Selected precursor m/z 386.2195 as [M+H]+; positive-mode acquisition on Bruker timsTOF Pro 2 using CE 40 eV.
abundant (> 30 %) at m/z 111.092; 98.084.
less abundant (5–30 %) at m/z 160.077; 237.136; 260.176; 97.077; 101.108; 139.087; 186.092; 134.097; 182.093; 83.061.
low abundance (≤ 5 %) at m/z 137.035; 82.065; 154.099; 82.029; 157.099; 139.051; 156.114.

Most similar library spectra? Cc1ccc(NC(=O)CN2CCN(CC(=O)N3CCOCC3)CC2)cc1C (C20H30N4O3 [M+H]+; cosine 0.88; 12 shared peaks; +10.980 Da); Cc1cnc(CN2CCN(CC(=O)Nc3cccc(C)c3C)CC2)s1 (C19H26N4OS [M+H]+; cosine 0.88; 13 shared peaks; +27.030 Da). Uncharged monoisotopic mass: 385.2114. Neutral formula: C20H27N5O3. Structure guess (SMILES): Cc1cc(NC(=O)CN2CCN(CC(=O)Nc3cccc(C)c3C)CC2)on1. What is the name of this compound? 2-(4-{[(2,3-dimethylphenyl)carbamoyl]methyl}piperazin-1-yl)-N-(3-methyl-1,2-oxazol-5-yl)acetamide.
